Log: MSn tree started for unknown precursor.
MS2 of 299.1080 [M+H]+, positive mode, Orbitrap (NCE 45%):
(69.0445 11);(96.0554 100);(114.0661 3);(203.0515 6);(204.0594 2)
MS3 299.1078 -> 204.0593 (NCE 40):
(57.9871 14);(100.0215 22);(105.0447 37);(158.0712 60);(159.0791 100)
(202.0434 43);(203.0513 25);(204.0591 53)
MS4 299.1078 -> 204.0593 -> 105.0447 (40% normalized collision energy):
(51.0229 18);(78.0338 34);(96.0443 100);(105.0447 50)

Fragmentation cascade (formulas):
C14H15N6S+ -(C4H5N3)-> C10H10N3S+
Formula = C14H14N6S
Smiles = Cc1cc(SCc2cnn(C)n2)nc(-c2ccccn2)n1
